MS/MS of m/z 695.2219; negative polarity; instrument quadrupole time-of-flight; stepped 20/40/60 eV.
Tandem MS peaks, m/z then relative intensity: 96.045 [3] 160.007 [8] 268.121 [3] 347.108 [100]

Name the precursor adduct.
[2M-H]-
MolecularFormula:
C17H20N2O4S
Can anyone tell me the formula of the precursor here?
C34H39N4O8S2-
Fragment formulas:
160.007 C5H6NO3S-, 96.045 C5H6NO-
Q: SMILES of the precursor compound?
CNS(=O)(=O)c1ccc(C(=O)NC2CCCCc3ccccc32)o1
